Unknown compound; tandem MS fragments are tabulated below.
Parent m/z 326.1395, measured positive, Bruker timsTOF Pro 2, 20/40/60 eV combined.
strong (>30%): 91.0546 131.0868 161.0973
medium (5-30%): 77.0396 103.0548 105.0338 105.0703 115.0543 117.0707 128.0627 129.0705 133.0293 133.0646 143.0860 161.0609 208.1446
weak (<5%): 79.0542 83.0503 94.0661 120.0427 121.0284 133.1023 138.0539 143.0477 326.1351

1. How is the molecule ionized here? [M+H]+
2. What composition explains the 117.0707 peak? C9H9+
3. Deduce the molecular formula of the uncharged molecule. C19H19NO4
4. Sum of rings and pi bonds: 11
5. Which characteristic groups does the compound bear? carboxylic acid, amide, benzene ring
6. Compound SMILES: O=C(O)c1cccc(NC(=O)C2(c3ccccc3)CCOCC2)c1
7. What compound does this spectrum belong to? 3-(4-phenyloxane-4-amido)benzoic acid
